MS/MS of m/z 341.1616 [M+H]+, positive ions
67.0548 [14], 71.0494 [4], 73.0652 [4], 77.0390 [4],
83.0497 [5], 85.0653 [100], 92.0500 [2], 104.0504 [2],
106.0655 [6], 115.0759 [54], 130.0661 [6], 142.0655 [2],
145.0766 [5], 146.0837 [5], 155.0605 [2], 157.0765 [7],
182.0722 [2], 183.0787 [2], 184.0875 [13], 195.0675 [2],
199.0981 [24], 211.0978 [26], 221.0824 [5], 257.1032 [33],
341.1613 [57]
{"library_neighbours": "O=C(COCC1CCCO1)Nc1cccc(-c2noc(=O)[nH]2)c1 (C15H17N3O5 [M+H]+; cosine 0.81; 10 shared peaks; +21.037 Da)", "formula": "C18H20N4O3", "rdbe": "11", "smiles": "Cc1c(C#N)nn(-c2ccccc2)c1NC(=O)COCC1CCCO1", "instrument": "Bruker timsTOF Pro 2", "collision_energy": "20/40/60 eV combined", "ccs": "258.4"}
